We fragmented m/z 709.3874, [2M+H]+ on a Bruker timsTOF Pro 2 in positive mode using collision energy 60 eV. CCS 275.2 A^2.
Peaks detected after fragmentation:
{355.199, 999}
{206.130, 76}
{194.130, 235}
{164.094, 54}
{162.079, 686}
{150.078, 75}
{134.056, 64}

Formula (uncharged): C17H22N8O
Elucidated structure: C1(CNc2ccc3nnc(C)n3n2)CCC(=O)N(C)C1c1cnn(C)c1
